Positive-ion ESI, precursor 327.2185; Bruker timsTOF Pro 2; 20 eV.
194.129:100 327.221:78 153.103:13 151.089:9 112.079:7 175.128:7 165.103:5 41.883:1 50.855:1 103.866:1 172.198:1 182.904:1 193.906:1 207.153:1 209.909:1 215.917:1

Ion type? [M+H]+
Chemical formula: C19H26N4O
Which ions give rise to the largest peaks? 194.129 C10H16N3O+; 165.103 C9H13N2O+; 153.103 C8H13N2O+; 151.089 C8H11N2O+
Tentative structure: c1(C2(CNCC3CCOC3c3nccn3C)CCC2)ccccn1
